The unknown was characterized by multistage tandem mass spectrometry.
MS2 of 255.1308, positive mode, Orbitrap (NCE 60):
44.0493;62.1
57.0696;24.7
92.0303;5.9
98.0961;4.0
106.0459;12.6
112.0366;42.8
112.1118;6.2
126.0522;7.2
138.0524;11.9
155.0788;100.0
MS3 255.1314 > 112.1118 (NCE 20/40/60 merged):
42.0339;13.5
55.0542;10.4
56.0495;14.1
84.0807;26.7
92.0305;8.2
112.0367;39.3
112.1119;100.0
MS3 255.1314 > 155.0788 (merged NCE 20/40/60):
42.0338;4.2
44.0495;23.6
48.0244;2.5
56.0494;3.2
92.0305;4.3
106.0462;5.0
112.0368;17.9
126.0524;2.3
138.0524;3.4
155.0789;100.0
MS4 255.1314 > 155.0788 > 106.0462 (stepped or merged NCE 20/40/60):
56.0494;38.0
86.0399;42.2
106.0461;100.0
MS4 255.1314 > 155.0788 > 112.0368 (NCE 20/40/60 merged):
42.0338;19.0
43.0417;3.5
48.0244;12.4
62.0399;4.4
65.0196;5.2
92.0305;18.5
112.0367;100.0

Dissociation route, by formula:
C10H18F3N2O2+ -(C3H4F3NO2)-> C7H14N+
C10H18F3N2O2+ -(C5H8O2)-> C5H10F3N2+ -(CH4FN)-> C4H6F2N+
C10H18F3N2O2+ -(C5H8O2)-> C5H10F3N2+ -(C2H5N)-> C3H5F3N+
adduct: [M+H]+
formula: C10H17F3N2O2
smiles: CC(C)(C)OC(=O)N1CCNC(C(F)(F)F)C1
